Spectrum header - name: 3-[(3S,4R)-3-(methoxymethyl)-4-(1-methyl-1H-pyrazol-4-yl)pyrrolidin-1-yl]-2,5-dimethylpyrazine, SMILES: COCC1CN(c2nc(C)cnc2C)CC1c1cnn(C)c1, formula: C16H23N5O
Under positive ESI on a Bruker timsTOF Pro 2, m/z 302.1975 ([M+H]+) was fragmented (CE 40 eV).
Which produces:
+ [<5%]: m/z 80.0501 / 94.0659 / 119.0609 / 134.0738 / 167.1187
++ [5-30%]: m/z 95.0610 / 107.0609 / 121.0764 / 133.0767 / 135.0924 / 145.0764 / 148.0881 / 150.1032 / 194.1296 / 242.1409 / 302.1987
+++ [>30%]: m/z 109.0764 / 136.0874 / 162.1031
CCS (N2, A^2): 180.0
